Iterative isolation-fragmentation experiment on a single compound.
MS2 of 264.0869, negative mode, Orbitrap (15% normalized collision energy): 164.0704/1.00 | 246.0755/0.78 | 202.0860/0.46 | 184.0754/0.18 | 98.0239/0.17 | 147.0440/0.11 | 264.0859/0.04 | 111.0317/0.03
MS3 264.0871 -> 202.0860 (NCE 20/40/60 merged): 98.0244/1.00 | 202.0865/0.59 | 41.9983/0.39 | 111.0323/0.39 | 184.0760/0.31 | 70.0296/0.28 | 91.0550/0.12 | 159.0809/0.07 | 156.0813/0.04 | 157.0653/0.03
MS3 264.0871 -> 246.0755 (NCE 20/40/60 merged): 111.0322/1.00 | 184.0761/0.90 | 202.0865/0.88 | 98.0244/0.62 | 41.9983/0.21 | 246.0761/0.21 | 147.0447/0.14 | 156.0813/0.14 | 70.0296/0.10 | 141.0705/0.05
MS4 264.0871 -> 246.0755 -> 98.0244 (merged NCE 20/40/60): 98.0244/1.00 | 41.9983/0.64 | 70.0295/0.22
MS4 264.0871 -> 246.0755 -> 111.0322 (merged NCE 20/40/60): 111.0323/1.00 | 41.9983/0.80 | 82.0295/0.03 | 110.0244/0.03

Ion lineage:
C13H14NO5- -(CH2O3)-> C12H12NO2-
C13H14NO5- -(H2O)-> C13H12NO4- -(C9H8O2)-> C4H4NO2-
C13H14NO5- -(H2O)-> C13H12NO4- -(C8H7O2)-> C5H5NO2-
- Which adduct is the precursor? [M-H]-
- Candidate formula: C13H15NO5
- What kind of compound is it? Organic acids and derivatives > Carboxylic acids and derivatives > Amino acids, peptides, and analogues
- What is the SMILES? c1ccc(CC(NC(=O)CCC(=O)O)C(=O)O)cc1
- Identify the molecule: Succinic acid L-phenylalanine
